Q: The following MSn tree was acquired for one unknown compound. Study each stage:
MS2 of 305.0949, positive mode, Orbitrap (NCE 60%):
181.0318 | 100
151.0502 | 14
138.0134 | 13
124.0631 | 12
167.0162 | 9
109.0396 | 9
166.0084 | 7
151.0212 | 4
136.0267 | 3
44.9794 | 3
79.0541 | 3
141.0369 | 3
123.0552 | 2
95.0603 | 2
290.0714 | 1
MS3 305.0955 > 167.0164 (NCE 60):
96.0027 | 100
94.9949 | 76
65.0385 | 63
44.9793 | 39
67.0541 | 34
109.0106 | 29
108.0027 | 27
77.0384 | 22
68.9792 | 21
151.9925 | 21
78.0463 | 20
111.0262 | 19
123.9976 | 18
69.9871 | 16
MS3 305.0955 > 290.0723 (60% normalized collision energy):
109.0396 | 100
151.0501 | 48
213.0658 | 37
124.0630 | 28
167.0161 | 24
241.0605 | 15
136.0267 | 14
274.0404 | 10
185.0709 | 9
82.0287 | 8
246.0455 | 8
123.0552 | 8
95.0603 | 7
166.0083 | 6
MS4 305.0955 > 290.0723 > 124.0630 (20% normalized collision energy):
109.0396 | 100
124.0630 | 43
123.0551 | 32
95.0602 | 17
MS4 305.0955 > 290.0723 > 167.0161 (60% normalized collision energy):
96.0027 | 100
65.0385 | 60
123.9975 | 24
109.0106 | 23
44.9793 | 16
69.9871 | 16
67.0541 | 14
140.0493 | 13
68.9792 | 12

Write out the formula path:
C15H17N2O3S+ -(C7H10N2O)-> C8H7O2S+
C15H17N2O3S+ -(CH3)-> C14H14N2O3S+ -(C8H6O2S)-> C6H8N2O+
C15H17N2O3S+ -(CH3)-> C14H14N2O3S+ -(C6H7N2O)-> C8H7O2S+
So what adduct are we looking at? [M+H]+
Formula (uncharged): C15H16N2O3S
Annotated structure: COc1ccc(NC(=O)c2ccc(SC)cc2OC)cn1
